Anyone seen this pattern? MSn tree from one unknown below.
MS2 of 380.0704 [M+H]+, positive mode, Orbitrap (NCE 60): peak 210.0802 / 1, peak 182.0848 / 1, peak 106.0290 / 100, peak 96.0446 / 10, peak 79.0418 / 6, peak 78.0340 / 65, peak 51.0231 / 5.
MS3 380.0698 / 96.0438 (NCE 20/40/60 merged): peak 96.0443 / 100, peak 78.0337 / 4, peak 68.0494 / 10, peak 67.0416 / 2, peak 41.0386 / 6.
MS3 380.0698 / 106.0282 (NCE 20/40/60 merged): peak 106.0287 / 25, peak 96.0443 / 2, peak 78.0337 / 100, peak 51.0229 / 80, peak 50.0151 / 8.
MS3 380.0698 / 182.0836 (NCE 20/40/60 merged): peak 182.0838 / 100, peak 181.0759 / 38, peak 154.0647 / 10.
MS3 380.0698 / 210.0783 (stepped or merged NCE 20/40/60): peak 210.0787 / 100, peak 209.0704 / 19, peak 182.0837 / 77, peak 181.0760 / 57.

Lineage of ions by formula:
C19H14N3O4S+, minus C14H8N2O3S gives C5H6NO+
C19H14N3O4S+, minus C13H10N2O3S gives C6H4NO+
C19H14N3O4S+, minus C7H4NO4S gives C12H10N2+
C19H14N3O4S+, minus C6H4NO3S gives C13H10N2O+
Q: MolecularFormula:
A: C19H13N3O4S
Q: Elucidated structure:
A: O=C(Oc1ccc(NC2=NS(=O)(=O)c3ccccc32)cc1)c1cccnc1
